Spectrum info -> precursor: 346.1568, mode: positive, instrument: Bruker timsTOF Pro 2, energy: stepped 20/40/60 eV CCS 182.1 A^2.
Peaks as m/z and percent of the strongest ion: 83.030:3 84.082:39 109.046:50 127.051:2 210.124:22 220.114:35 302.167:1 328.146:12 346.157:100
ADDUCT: [M+H]+
FORMULA: C18H20FN3O3
SMILES: OC(=O)c1cnn(C2CCN(C(=O)Cc3ccc(F)cc3)CC2)c1C
NAME: 1-{1-[2-(4-fluorophenyl)acetyl]piperidin-4-yl}-5-methyl-1H-pyrazole-4-carboxylic acid
